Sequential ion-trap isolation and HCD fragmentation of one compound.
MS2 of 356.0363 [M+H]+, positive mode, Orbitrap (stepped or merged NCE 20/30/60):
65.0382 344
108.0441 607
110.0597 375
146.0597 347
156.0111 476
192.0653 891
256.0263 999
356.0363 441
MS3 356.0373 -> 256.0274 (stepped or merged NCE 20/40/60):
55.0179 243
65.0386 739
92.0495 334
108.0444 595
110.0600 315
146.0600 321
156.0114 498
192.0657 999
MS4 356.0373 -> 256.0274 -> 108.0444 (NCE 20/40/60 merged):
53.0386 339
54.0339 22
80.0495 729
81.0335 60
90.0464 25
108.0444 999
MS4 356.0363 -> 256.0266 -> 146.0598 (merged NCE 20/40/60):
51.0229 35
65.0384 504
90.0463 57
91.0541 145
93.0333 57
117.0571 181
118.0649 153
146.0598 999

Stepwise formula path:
C13H14N3O5S2+ -(C3H4N2S)-> C10H10NO5S+ -(CH2O4S)-> C9H8NO+
What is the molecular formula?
C13H13N3O5S2
Record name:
succinylsulfathiazole
Canonical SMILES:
O=C(O)CCC(=O)Nc1ccc(S(=O)(=O)Nc2nccs2)cc1
